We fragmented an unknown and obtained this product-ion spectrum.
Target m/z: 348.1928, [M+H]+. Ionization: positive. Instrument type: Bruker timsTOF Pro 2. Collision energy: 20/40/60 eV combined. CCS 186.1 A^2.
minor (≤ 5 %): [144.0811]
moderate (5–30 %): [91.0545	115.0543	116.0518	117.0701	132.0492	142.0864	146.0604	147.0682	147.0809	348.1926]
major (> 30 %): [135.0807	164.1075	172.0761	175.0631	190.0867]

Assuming [M+H]+, what neutral mass results? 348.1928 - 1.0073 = 347.1855 Da.
Accurate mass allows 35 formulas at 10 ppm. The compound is C18H25N3O4 (+2.9 ppm, 8 rings plus double bonds).
Consistent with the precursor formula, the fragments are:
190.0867 C11H12NO2+, loss of C7H14N2O2
175.0631 C10H9NO2+, loss of C8H17N2O2
172.0761 C11H10NO+, loss of C7H16N2O3
164.1075 C10H14NO+, loss of C8H12N2O3
135.0807 C9H11O+, loss of C9H15N3O3
Observed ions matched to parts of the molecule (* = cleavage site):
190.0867 *C(=O)N1CCc2ccc(OC)cc2C1
175.0631 *Oc1ccc2c(c1)CN(C(*)=O)CC2
164.1075 *N1CCc2ccc(OC)cc2C1
Hence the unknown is COC(=O)N1CCC(NC(=O)N2CCc3ccc(OC)cc3C2)CC1, corresponding to C18H25N3O4.
